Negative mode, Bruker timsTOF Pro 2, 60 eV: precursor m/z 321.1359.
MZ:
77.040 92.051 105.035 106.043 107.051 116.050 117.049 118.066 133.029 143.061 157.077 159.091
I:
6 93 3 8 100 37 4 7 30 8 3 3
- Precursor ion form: [M-H]-
- Neutral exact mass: 322.1430
- Give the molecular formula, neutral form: C18H18N4O2
- What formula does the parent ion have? C18H17N4O2-
- Can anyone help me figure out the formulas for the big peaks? 133.029 C8H5O2-; 116.050 C8H6N-; 107.051 C7H7O-
- Which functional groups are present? amide; phenol; benzene ring
- Structure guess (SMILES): CC(NC(=O)Cc1ccccc1O)c1cn(-c2ccccc2)nn1
